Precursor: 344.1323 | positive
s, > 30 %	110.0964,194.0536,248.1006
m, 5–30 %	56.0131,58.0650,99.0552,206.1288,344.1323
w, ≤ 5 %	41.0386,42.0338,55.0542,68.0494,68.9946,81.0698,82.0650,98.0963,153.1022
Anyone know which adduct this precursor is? [M+H]+
State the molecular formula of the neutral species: C14H16F3N5O2
Exercise: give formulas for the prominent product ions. 248.1006 C10H13F3N3O+; 206.1288 C11H16N3O+; 194.0536 C6H7F3N3O+; 153.1022 C8H13N2O+; 110.0964 C7H12N+; 82.0650 C5H8N+; 58.0650 C3H8N+; 42.0338 C2H4N+
What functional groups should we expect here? tertiary amine; piperidine; pyrimidine; trifluoromethyl
In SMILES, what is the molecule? FC(F)(F)c1nnc(CN2CCCC(COc3ncccn3)C2)o1
Instrument: Orbitrap ID-X, MSn scans merged into one pseudo-MS2
CE: stepped or merged NCE 15/20/40/60
